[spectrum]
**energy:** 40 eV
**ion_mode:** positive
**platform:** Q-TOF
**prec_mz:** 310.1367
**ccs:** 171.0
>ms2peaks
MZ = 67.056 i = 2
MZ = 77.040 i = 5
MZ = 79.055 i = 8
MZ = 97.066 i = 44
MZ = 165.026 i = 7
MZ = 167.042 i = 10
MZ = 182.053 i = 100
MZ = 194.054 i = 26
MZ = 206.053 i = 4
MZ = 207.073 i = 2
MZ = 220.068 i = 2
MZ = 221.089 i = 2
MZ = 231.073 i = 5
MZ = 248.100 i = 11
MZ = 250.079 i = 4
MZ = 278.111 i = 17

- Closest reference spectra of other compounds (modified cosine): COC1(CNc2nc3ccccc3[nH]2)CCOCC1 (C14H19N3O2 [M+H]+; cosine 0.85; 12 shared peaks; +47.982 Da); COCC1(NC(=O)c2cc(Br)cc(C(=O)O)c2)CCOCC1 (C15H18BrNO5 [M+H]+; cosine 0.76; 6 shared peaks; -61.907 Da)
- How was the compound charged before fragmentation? [M+H]+
- Which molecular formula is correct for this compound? C15H17F2N3O2
- Please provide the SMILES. COC1(CNc2ncnc3cc(F)c(F)cc23)CCOCC1
- Assigned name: 6,7-difluoro-N-[(4-methoxyoxan-4-yl)methyl]quinazolin-4-amine
